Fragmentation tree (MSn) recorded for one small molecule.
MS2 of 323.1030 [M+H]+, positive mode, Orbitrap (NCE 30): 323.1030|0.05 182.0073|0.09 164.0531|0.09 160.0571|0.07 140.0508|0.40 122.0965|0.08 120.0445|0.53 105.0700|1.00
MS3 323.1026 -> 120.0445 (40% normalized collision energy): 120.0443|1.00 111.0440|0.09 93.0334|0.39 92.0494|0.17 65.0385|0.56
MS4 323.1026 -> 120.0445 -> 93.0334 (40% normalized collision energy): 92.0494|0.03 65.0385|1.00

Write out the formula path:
C16H17F2N2OS+ -(C9H11F2NS)-> C7H6NO+ -(CHN)-> C6H5O+
Q: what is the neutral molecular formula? C16H16F2N2OS. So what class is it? Benzene and substituted derivatives / N-phenylthioureas. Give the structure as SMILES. FC(F)Oc1ccccc1NC(=S)NCCc1ccccc1.
